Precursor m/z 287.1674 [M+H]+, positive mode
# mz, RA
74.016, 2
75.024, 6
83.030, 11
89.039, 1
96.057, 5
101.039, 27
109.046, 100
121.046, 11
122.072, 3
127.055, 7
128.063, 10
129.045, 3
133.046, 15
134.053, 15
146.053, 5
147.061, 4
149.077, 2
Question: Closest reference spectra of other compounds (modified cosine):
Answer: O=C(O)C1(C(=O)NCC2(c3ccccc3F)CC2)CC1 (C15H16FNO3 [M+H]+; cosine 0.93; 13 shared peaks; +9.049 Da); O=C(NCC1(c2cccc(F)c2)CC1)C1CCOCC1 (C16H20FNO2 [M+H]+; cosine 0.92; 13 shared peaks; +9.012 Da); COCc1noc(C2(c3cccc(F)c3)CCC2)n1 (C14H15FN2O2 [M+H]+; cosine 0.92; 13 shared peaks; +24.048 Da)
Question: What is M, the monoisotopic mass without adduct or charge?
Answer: 286.1594
Question: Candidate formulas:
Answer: C16H19FN4 (+2.6 ppm), C12H24F2O5 (+3.3 ppm), C15H24ClFN2 (-3.8 ppm), C13H23FN4S (-9.2 ppm); 13 CHNOPSFCl formulas within 10 ppm
Question: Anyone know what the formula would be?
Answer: C16H19FN4
Question: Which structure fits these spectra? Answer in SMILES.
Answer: Fc1ccccc1C1(CNC2CCc3ncnn3C2)CC1
Question: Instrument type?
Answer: Bruker timsTOF Pro 2
Question: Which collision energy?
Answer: 60 eV
Question: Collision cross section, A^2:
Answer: 163.9
